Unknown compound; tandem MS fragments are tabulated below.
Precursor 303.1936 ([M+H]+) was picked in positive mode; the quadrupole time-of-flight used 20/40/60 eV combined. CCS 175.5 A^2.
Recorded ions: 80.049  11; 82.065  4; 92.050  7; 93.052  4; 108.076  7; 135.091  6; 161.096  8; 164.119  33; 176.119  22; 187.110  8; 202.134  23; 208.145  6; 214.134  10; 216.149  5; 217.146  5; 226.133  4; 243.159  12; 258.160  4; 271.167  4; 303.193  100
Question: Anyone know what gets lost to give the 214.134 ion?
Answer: C2H7N3O
Question: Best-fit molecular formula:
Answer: C15H22N6O
Question: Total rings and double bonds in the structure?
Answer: 8
Question: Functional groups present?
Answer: methoxy; pyrrolidine; pyrimidine
Question: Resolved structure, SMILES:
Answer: N1(c2nc(CC)cc(CC)n2)CC(OC)C(c2c[nH]nn2)C1
Question: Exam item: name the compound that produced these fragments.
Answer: 4,6-diethyl-2-[(3S,4S)-3-methoxy-4-(1H-1,2,3-triazol-4-yl)pyrrolidin-1-yl]pyrimidine
